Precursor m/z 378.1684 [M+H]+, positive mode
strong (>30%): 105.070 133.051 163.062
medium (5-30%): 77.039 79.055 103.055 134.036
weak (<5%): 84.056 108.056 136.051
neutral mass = 377.1600
formula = C19H19N7O2
smiles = Cn1ncc2c(=O)n(CC(=O)Nc3ccnn3CCc3ccccc3)cnc21
instrument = Bruker timsTOF Pro 2
collision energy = 60 eV
ccs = 189.3
